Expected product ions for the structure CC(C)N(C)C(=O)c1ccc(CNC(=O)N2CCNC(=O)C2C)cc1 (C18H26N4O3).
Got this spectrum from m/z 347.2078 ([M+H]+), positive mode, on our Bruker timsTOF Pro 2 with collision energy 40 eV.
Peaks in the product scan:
strong (>30%): 91.0546 [C7H7+] 87.0919 [C4H11N2+] 160.0401 [C9H6NO2+] 113.0716 [C5H9N2O+] 274.1188 [C14H16N3O3+] 190.1232 [C12H16NO+] 191.0824 [C10H11N2O2+]
medium (5-30%): 233.1286 [C13H17N2O2+] 72.0810 [C4H10N+] 162.1286 [C11H16N+] 115.0872 [C5H11N2O+] 276.1717 [C15H22N3O2+] 133.1020 105.0698 175.0999 207.1486 [C12H19N2O+]
Ion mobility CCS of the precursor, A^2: 179.2
